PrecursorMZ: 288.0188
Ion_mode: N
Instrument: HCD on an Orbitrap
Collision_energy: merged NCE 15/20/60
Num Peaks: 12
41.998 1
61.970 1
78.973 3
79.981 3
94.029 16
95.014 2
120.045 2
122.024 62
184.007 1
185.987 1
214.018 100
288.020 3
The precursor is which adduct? [M-H]-. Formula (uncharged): C10H11NO7S. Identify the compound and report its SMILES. O=C(O)CONS(=O)(=O)c1ccc2c(c1)OCCO2.
